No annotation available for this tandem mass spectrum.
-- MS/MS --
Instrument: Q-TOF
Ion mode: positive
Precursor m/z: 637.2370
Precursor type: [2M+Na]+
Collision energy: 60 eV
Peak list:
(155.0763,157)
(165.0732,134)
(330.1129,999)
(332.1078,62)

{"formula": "C16H21NO3S", "groups": "ester, lactam, thioether, benzene ring", "smiles": "CCCC(=O)OCc1cccc(SC2CCN(C)C2=O)c1"}
